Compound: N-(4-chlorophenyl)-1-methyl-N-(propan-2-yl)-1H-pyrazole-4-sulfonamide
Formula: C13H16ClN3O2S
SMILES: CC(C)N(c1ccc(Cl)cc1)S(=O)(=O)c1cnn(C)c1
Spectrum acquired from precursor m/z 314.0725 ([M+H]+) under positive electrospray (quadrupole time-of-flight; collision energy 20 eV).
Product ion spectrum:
+++, >30%: m/z 272.026 [C10H11ClN3O2S+]	314.073 [C13H17ClN3O2S+]
++, 5-30%: m/z 82.053 [C4H6N2+]	127.019	168.058 [C9H11ClN+]
+, <5%: m/z 154.042 [C8H9ClN+]	169.066
